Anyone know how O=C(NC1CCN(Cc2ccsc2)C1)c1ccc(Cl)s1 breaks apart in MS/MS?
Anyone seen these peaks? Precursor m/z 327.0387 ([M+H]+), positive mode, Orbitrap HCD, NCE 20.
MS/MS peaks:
mass_to_charge=68.0490, relInt=0.05, id=C4H6N+
mass_to_charge=97.0102, relInt=0.77, id=C5H5S+
mass_to_charge=113.0705, relInt=0.02, id=C5H9N2O+
mass_to_charge=229.0195, relInt=0.07, id=C9H10ClN2OS+
mass_to_charge=327.0385, relInt=1.00, id=C14H16ClN2OS2+
